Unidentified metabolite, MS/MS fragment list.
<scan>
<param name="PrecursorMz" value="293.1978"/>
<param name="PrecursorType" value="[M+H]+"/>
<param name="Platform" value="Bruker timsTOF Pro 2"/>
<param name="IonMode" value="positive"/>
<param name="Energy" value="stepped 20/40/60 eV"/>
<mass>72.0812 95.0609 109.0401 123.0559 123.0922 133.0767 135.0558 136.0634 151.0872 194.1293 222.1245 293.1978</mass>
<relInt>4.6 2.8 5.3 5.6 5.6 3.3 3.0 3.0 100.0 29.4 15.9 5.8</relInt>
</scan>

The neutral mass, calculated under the [M+H]+ assumption, is 293.1978 - 1.0073 = 292.1905 Da.
Exam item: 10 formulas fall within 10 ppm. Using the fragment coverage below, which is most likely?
C15H24N4O2 +2.0 ppm, 100%
C10H25ClN8 +5.0 ppm, 75%
C8H21FN10O +7.3 ppm, 26%
The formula C15H24N4O2 best accounts for the observed fragments, at +2.0 ppm and RDBE 6.
Formulas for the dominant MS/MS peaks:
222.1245 C11H16N3O2+, loss of pyrrolidine (C4H9N)
194.1293 C10H16N3O+, loss of C5H9NO
151.0872 C8H11N2O+, loss of C7H14N2O
123.0922 C7H11N2+, loss of C8H14N2O2
123.0559 C6H7N2O+, loss of C9H18N2O
109.0401 C5H5N2O+, loss of C10H20N2O
72.0812 C4H10N+, loss of C11H15N3O2
Substructure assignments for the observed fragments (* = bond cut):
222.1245 *C(=O)C(C)NC(=O)c1c(C)n[nH]c1C(C)C
194.1293 *C(C)NC(=O)c1c(C)n[nH]c1C(C)C
151.0872 *C(=O)c1c(C)n[nH]c1C(C)C
123.0922 *c1c(C)n[nH]c1C(C)C
On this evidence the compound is 3-methyl-N-[(2S)-1-oxo-1-(pyrrolidin-1-yl)propan-2-yl]-5-(propan-2-yl)-1H-pyrazole-4-carboxamide (C15H24N4O2), SMILES Cc1n[nH]c(C(C)C)c1C(=O)NC(C)C(=O)N1CCCC1.
